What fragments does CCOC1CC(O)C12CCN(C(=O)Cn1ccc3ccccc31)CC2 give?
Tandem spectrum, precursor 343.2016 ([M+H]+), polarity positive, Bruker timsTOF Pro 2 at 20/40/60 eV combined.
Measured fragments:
# abundant (>30%)
130.066 [C9H8N+] 343.202 [C20H27N2O3+]
# less abundant (5-30%)
103.055 132.081 [C9H10N+]
# low abundance (<5%)
77.039 [C6H5+] 128.050 [C9H6N+]
CCS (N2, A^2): 186.2
